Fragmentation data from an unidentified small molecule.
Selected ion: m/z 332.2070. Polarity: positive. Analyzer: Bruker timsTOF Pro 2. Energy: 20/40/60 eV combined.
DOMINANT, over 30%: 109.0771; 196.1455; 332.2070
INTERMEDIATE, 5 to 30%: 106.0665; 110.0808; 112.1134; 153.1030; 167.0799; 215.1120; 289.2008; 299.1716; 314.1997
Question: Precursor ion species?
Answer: [M+H]+
Question: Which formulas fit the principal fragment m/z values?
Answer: 314.1997 C17H24N5O+; 196.1455 C10H18N3O+; 153.1030 C8H13N2O+; 112.1134 C7H14N+; 109.0771 C6H9N2+; 106.0665 C7H8N+
Question: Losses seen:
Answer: H2O (water) to 314.1997
Question: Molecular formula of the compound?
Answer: C17H25N5O2
Question: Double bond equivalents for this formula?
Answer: 8
Question: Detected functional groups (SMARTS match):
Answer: amide, tertiary amine, pyrazole
Question: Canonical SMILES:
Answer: Cc1c(-c2cc(CN3CCCC(CC(N)=O)CC3)on2)cnn1C
